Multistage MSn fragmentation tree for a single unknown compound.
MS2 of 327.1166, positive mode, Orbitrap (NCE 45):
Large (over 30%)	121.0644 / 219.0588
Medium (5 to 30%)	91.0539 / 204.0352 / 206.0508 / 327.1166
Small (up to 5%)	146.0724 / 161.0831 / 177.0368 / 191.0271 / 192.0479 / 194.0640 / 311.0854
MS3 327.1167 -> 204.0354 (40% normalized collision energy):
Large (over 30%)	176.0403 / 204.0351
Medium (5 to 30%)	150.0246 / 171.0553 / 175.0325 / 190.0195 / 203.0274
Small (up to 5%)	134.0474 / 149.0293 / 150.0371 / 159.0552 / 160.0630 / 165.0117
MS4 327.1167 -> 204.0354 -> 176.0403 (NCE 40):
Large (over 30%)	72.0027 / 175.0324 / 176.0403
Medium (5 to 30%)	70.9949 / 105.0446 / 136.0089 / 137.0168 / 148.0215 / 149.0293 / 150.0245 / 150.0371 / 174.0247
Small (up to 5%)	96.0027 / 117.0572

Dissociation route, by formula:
C18H19N2O2S+ -(C8H11O)-> C10H8N2OS+ -(CO)-> C9H8N2S+
Ion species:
[M+H]+
What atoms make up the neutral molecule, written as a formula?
C18H18N2O2S
Structure, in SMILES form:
COc1ccc(Nc2nc(Cc3cccc(OC)c3)cs2)cc1
